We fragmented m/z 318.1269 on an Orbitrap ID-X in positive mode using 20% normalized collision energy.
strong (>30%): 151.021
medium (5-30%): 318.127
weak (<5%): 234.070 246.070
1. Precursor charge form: [M+H]+
2. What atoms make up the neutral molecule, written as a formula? C16H19N3O2S
3. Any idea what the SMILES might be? C1(n2cc(NC(=O)c3ccccc3SC)cn2)CCOCC1
